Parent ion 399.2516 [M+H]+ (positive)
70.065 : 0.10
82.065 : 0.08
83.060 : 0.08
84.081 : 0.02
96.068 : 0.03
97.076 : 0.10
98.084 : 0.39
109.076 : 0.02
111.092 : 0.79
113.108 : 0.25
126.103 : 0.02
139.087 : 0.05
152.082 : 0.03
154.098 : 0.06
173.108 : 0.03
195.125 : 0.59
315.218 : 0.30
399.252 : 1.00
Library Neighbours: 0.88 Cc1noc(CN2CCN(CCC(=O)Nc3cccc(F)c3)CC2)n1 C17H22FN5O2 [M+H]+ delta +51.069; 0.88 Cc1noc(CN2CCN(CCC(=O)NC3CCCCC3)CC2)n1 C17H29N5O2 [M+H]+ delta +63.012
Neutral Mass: 398.2430
Formula: C21H30N6O2
Precursor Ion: C21H31N6O2+
Fragments: 315.218 C18H27N4O+; 195.125 C9H15N4O+; 113.108 C6H13N2+; 111.092 C6H11N2+; 98.084 C5H10N2+
Rdbe: 10
Smiles: Cc1cccc(N2CCN(C(=O)CN3CCN(Cc4nc(C)no4)CC3)CC2)c1
Instrument: Bruker timsTOF Pro 2
Collision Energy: stepped 20/40/60 eV
Ccs: 211.7
